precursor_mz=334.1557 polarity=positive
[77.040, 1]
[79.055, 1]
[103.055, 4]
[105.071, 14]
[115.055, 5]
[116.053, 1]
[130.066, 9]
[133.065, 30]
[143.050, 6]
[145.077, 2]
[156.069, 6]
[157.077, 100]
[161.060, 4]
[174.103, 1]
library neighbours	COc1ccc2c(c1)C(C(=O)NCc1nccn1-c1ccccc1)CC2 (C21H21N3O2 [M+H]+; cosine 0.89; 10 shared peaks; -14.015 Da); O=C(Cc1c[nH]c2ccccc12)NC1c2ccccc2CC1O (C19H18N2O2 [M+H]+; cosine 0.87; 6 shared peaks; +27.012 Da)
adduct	[M+H]+
neutral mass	333.1477
formula	C20H19N3O2
fragments	161.060 C10H9O2+; 157.077 C10H9N2+; 156.069 C10H8N2+; 143.050 C10H7O+; 133.065 C9H9O+; 130.066 C9H8N+; 115.055 C9H7+; 105.071 C8H9+
groups	amide; phenol; benzene ring; imidazole
name	(1S,2S)-2-(3-hydroxyphenyl)-N-[(1-phenyl-1H-imidazol-2-yl)methyl]cyclopropane-1-carboxamide
smiles	c1ccccc1-n1ccnc1CNC(=O)C1CC1c1cccc(O)c1
instrument	Bruker timsTOF Pro 2
collision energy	40 eV
ccs	189.0
